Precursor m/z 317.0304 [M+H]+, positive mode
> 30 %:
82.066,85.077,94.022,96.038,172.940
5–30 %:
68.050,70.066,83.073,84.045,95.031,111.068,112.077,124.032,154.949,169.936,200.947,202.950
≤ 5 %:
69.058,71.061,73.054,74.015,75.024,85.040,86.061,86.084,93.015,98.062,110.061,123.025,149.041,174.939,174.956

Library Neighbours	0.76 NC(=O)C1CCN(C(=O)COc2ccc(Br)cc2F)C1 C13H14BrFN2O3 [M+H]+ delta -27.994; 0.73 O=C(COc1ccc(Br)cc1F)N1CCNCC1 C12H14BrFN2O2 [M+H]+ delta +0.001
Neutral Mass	316.0223
Formula	C12H14BrFN2O2
Fragments	172.940 C6H3BrF+; 96.038 C6H5F+; 85.077 C4H9N2+
Smiles	NC1CCN(C(=O)COc2ccc(Br)cc2F)C1
Name	1-(3-aminopyrrolidin-1-yl)-2-(4-bromo-2-fluorophenoxy)ethan-1-one
Instrument	Bruker timsTOF Pro 2
Collision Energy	60 eV
Ccs	162.8
